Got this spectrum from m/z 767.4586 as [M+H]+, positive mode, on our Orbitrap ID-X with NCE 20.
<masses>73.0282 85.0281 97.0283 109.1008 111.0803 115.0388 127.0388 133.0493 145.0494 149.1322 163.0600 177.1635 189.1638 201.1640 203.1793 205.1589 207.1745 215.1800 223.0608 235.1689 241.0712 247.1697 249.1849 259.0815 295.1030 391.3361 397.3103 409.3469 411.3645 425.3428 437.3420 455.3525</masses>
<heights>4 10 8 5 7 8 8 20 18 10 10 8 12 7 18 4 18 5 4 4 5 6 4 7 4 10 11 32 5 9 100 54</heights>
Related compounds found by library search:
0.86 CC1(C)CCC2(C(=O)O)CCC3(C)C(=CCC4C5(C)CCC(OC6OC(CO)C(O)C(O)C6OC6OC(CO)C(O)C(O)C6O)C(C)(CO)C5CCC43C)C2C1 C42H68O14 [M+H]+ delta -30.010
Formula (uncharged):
C41H66O13
Likely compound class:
Triterpenoids
Biosynthetic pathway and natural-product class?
Terpenoids / Triterpenoids
Functional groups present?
carboxylic acid, alcohol, glycoside
Annotated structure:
CC1(C)CCC2(C(=O)O)CCC3(C)C(=CCC4C5(C)CCC(OC6OCC(O)C(O)C6OC6OC(CO)C(O)C(O)C6O)C(C)(CO)C5CCC43C)C2C1
What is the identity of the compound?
Cauloside C
Reported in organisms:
Hedera taurica, Caulophyllum thalictroides and 10 more
